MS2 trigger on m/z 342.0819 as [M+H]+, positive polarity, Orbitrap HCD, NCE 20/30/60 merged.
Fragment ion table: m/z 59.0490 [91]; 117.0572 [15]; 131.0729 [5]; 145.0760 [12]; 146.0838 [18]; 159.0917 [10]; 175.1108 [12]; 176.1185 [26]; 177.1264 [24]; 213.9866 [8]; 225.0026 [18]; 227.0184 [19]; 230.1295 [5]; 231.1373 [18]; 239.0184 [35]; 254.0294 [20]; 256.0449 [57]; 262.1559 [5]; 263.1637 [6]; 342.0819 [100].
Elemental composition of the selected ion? C14H21BrN3O2+
Which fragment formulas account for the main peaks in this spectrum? 256.0449 C10H15BrN3+, 254.0294 C10H13BrN3+, 239.0184 C10H12BrN2+, 176.1185 C10H14N3+, 59.0490 C3H7O+
Give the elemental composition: C14H20BrN3O2
What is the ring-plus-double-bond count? 6
Functional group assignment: amide, methoxy, aniline nitrogen, pyridine, aryl bromide
What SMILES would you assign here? COC(C)C(=O)N1CCc2c(Br)cnc(N(C)C)c2C1
